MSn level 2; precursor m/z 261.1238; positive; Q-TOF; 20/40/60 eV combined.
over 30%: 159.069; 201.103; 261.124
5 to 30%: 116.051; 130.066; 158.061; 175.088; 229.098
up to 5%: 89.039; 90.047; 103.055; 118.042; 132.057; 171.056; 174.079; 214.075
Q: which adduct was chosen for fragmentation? [M+H]+
Possible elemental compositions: C6H18ClFN6O2 (+0.6 ppm), C14H16N2O3 (+1.7 ppm), C9H19F3N2OS (-1.9 ppm), C12H18F2N2S (+2.5 ppm), C7H13FN8O2 (+7.6 ppm); 18 CHNOPSFCl formulas within 10 ppm
Which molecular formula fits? C14H16N2O3
Calculate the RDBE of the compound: 8
Translate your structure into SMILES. COC(C)C(=O)Nc1cccc2c(=O)n(C)ccc12
